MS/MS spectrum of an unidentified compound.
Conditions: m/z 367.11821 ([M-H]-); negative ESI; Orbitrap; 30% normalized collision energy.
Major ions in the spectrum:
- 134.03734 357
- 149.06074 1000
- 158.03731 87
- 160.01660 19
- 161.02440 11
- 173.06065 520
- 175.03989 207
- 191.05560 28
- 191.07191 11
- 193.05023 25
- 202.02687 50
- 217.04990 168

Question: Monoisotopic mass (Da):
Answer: 368.1260
Question: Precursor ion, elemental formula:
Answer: C21H19O6-
Question: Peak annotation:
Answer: 217.04990 C12H9O4-; 175.03989 C10H7O3-; 173.06065 C11H9O2-; 149.06074 C9H9O2-; 134.03734 C8H6O2-
Question: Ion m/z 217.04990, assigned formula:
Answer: C12H9O4-
Question: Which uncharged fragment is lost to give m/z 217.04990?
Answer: C9H10O2
Question: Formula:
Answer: C21H20O6
Question: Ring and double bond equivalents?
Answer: 12
Question: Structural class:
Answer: Linear diarylheptanoids
Question: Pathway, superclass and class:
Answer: Shikimates and Phenylpropanoids > Diarylheptanoids > Linear diarylheptanoids
Question: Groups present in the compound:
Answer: ketone; phenol; methoxy; benzene ring
Question: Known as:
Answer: (1E,4Z,6E)-5-hydroxy-1,7-bis(4-hydroxy-3-methoxyphenyl)hepta-1,4,6-trien-3-one
Question: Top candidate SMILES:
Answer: COc1cc(C=CC(=O)C=C(O)C=Cc2ccc(O)c(OC)c2)ccc1O
